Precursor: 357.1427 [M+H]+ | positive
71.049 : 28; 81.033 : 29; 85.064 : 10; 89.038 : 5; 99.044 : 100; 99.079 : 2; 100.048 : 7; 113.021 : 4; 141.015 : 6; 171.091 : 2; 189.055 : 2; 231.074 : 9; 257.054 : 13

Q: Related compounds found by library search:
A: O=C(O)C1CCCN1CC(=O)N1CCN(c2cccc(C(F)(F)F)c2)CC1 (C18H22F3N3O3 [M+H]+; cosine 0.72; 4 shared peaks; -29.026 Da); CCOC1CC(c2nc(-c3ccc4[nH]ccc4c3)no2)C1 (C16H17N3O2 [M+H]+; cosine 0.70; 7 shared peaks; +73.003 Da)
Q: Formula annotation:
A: C17H19F3N2O3
Q: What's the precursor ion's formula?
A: C17H20F3N2O3+
Q: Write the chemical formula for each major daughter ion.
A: 257.054 C11H8F3N2O2+; 81.033 C5H5O+; 71.049 C4H7O+
Q: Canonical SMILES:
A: c1(-c2ccc(COCC(F)(F)F)cc2)noc(C2CC(OCC)C2)n1
Q: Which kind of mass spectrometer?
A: Bruker timsTOF Pro 2
Q: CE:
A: 40 eV
Q: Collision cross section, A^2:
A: 183.1
